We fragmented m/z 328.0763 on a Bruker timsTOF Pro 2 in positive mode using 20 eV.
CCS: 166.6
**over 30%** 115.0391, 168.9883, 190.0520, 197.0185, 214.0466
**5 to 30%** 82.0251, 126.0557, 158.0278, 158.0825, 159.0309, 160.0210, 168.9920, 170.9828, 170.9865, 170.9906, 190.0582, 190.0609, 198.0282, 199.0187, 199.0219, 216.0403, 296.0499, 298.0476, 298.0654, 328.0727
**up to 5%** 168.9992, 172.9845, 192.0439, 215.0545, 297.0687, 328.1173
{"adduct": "[M+H]+", "formula": "C15H18ClNO3S", "fragments": "214.0466 C10H13ClNS+; 197.0185 C10H10ClS+; 115.0391 C5H7O3+", "smiles": "COC(=O)CCC(=O)N1CCSCC1c1ccc(Cl)cc1"}
